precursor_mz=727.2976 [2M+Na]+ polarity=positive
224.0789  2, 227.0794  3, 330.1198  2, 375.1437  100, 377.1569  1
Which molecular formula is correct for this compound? C19H20N4O3. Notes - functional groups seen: amide; benzene ring; imidazole. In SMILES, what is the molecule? Cn1c(=O)n(CCC(=O)NC(C(N)=O)c2ccccc2)c2ccccc21. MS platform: Bruker timsTOF Pro 2. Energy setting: 60 eV. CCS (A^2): 264.1.
